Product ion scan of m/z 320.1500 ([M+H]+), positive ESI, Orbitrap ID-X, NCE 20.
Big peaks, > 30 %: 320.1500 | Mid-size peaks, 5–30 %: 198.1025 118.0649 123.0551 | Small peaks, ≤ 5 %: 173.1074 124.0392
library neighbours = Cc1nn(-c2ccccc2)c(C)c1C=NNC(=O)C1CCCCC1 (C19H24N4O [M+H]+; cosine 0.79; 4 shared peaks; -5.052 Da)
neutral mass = 319.1433
formula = C18H17N5O
smiles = Cc1nn(-c2ccccc2)c(C)c1C=NNC(=O)c1ccccn1
